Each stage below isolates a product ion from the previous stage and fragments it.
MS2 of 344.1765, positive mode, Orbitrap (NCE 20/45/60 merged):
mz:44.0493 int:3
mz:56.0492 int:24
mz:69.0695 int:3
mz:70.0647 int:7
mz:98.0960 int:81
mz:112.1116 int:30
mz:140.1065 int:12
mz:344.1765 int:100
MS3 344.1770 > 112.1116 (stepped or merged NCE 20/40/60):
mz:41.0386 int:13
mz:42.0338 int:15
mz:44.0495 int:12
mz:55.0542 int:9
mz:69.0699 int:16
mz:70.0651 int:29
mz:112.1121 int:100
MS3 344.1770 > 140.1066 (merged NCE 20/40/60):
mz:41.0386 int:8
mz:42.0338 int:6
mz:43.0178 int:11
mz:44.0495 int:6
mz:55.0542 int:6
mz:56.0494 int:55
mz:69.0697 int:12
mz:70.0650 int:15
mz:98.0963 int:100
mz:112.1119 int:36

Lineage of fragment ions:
C19H23FN3O2+ -(C12H9FN2O2)-> C7H14N+
C19H23FN3O2+ -(C11H9FN2O)-> C8H14NO+
adduct: [M+H]+
formula: C19H22FN3O2
smiles: c1(-c2ccc(F)cc2)nc(C)cc(OCC(=O)N2CCC(C)CC2)n1
name: 2-{[2-(4-FLUOROPHENYL)-6-METHYLPYRIMIDIN-4-YL]OXY}-1-(4-METHYLPIPERIDIN-1-YL)ETHAN-1-ONE
